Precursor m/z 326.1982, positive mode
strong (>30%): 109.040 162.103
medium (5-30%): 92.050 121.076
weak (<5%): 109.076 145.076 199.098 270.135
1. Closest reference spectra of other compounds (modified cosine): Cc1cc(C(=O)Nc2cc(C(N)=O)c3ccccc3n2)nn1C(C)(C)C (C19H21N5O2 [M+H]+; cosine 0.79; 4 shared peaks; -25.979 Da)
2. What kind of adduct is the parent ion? [M+H]+
3. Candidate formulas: C10H25ClFN9 (+1.2 ppm), C18H23N5O (+2.0 ppm), C13H29FN3O3P (-6.6 ppm), C14H29ClFN3O2 (-7.1 ppm); 21 CHNOPSFCl formulas within 10 ppm
4. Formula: C18H23N5O
5. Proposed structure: Cc1cc(C(=O)N(CCC#N)Cc2ccccn2)nn1C(C)(C)C
6. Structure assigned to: 1-tert-butyl-N-(2-cyanoethyl)-5-methyl-N-[(pyridin-2-yl)methyl]-1H-pyrazole-3-carboxamide
7. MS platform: Bruker timsTOF Pro 2
8. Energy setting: 40 eV
9. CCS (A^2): 178.6
